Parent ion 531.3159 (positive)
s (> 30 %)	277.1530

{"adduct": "[2M+Na]+", "formula": "C13H22N2O3", "fragments": "277.1530 C13H22N2NaO3+", "instrument": "Bruker timsTOF Pro 2", "collision_energy": "stepped 20/40/60 eV", "ccs": "235.5"}
